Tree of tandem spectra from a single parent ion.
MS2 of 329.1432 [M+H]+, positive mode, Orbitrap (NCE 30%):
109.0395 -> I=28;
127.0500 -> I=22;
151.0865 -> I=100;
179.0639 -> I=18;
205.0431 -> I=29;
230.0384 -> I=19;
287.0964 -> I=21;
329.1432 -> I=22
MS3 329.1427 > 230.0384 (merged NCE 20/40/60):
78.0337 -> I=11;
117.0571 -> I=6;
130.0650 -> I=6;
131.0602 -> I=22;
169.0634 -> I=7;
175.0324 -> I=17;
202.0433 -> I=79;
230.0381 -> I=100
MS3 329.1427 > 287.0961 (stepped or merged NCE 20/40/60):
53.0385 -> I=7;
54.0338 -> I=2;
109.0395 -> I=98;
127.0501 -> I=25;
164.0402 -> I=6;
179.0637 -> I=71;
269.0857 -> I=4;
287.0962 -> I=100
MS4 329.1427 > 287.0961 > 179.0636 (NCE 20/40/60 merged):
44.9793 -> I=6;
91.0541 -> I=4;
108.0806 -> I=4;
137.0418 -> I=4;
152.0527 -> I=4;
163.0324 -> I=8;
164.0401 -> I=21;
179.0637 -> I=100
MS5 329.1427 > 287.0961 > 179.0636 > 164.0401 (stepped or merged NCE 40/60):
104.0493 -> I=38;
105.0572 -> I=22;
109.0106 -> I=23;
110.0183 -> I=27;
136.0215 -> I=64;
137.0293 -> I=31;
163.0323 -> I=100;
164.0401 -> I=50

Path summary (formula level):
C17H21N4OS+ -(C3H6)-> C14H15N4OS+ -(C5H4N2O)-> C9H11N2S+ -(CH3)-> C8H8N2S+
formula: C17H20N4OS
smiles: Cc1cc(C(=O)Nc2nc3c(C)ccc(C)c3s2)n(C(C)C)n1
